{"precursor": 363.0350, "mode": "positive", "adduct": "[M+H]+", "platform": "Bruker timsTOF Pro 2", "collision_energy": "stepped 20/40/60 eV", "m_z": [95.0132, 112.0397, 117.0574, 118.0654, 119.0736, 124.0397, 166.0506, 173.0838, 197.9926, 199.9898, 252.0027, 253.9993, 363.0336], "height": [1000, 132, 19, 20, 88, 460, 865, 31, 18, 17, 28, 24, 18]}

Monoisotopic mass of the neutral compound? 362.0266. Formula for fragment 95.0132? C5H3O2+. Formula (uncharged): C16H15BrN2O3. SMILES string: O=C(NCCC(=O)N1CCc2cc(Br)ccc21)c1ccco1.
